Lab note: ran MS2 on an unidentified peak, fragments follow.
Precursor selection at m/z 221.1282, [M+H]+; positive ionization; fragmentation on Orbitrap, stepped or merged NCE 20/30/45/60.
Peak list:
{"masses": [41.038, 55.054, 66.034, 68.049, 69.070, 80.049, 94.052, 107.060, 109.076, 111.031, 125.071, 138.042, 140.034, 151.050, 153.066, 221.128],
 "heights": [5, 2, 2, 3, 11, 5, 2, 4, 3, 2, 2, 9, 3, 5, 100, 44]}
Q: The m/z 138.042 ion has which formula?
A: C6H6N2O2+
Q: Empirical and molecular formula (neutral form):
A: C12H16N2O2
Q: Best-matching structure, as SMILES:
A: CN(c1cc(C(=O)O)ccn1)C1CCCC1
